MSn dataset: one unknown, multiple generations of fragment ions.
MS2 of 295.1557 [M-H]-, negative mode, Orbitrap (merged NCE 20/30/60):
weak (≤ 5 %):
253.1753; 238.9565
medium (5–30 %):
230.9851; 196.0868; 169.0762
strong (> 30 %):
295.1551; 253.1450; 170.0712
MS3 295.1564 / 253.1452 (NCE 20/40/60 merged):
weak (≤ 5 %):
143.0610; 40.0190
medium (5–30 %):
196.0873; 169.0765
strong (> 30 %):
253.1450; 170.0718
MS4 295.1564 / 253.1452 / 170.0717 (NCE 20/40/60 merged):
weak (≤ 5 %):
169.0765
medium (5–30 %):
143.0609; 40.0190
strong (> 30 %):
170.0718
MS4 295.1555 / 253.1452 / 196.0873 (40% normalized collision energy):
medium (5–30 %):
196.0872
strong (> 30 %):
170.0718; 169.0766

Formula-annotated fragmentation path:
C17H19N4O-, minus C2H2O gives C15H17N4-, minus C5H9N gives C10H8N3-
C17H19N4O-, minus C2H2O gives C15H17N4-, minus C3H7N gives C12H10N3-
Proposed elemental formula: C17H20N4O. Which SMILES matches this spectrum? c1(NC2CCN(C(C)=O)CC2)cc(-c2ccccc2)ncn1. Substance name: 1-{4-[(6-phenylpyrimidin-4-yl)amino]piperidin-1-yl}ethan-1-one.
